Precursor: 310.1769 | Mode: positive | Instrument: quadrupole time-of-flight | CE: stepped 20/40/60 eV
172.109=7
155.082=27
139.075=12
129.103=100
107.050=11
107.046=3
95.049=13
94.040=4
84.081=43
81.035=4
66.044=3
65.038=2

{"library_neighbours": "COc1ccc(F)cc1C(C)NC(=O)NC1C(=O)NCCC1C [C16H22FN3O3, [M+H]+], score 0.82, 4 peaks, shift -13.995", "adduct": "[M+H]+", "neutral_mass": "309.1689", "candidate_formulas": "C15H29ClFNS (+1.0 ppm), C12H24FN3O5 (-1.2 ppm), C15H23N3O4 (+2.5 ppm), C15H26ClF2NO (+8.2 ppm); 20 CHNOPSFCl formulas within 10 ppm", "formula": "C15H23N3O4", "precursor_ion": "C15H24N3O4+", "fragments": "155.082 C7H11N2O2+, 129.103 C6H13N2O+, 84.081 C5H10N+", "name": "3-[1-(furan-2-yl)-3-methoxypropyl]-1-(2-oxoazepan-3-yl)urea", "smiles": "C1(NC(=O)NC(CCOC)c2ccco2)CCCCNC1=O"}
